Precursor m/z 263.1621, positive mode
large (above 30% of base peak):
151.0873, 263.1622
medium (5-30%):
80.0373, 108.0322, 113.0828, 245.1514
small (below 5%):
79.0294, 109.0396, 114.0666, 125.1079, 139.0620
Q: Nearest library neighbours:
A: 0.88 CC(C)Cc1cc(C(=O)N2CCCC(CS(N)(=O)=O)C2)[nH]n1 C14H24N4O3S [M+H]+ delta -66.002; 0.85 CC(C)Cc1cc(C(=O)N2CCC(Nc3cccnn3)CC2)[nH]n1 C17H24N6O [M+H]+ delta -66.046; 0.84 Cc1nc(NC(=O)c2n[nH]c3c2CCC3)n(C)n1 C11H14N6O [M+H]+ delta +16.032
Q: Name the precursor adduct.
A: [M+H]+
Q: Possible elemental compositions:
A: C14H21F3O (+1.4 ppm), C12H18N6O (+2.3 ppm), C11H22N2O5 (+7.4 ppm), C16H22O3 (-7.9 ppm); 11 CHNOPSFCl formulas within 10 ppm
Q: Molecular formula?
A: C12H18N6O
Q: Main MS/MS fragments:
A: 245.1514 C12H17N6+; 151.0873 C8H11N2O+; 113.0828 C4H9N4+
Q: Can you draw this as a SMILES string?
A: Cc1nc(NC(=O)c2cc(CC(C)C)n[nH]2)n(C)n1
Q: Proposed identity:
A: N-(1,3-dimethyl-1H-1,2,4-triazol-5-yl)-3-(2-methylpropyl)-1H-pyrazole-5-carboxamide
Q: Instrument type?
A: Bruker timsTOF Pro 2
Q: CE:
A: 20/40/60 eV combined
Q: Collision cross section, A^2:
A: 164.1
